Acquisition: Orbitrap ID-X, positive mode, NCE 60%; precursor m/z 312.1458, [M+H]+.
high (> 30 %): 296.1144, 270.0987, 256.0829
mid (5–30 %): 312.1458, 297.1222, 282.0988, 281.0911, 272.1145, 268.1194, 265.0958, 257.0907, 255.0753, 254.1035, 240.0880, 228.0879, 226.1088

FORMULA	C16H17N5O2
SMILES	COc1cc(Nc2ncnc3c2ncn3C2CC2)cc(OC)c1
